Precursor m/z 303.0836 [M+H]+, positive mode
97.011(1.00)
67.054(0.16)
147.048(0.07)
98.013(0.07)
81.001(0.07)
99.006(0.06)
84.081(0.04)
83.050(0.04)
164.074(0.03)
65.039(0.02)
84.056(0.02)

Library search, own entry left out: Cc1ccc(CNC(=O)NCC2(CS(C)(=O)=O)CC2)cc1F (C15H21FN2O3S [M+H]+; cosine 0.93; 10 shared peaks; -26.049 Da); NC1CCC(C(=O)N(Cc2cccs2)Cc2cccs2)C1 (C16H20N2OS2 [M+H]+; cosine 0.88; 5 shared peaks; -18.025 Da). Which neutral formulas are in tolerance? C12H10N6O4 (-0.1 ppm), C12H18N2O3S2 (+1.5 ppm), C9H14ClF3N4O2 (+1.9 ppm), C11H13F2N4O2P (+6.3 ppm); 59 CHNOPSFCl formulas within 10 ppm. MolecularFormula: C12H18N2O3S2. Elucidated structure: CS(=O)(=O)CC1(CNC(=O)NCc2cccs2)CC1. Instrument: Bruker timsTOF Pro 2. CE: 40 eV. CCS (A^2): 162.7.
